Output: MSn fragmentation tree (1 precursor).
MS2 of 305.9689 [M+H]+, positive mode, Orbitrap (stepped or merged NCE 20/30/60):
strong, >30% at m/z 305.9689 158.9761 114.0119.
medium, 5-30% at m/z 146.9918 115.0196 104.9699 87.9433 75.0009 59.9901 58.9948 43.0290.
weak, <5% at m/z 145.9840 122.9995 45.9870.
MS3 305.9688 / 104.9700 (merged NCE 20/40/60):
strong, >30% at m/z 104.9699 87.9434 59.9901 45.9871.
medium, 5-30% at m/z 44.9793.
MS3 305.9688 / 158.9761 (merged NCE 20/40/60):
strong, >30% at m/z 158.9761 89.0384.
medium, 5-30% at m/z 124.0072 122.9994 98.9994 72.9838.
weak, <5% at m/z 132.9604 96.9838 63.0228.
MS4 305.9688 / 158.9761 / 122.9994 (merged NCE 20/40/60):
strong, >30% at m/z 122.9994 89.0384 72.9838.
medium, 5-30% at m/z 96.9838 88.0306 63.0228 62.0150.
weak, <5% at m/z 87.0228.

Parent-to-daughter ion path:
C10H10Cl2N3S2+, minus C3H5N3S2 gives C7H5Cl2+, minus ClH gives C7H4Cl+
Q: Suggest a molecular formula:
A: C10H9Cl2N3S2
Q: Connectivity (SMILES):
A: Nc1nnc(CSCc2ccc(Cl)cc2Cl)s1
